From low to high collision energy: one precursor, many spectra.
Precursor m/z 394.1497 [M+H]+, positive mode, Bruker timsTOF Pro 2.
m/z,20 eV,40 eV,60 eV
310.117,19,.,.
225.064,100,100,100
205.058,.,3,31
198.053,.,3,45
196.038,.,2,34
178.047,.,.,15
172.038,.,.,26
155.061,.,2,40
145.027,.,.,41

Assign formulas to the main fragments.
310.117 C15H15F3N3O+, 225.064 C11H8F3N2+, 196.038 C10H5F3N+, 145.027 C7H4F3+
Composition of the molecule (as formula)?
C18H18F3N5O2
Proposed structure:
Cc1noc(C2COCCN2Cc2cnn(-c3ccc(C(F)(F)F)cc3)c2)n1
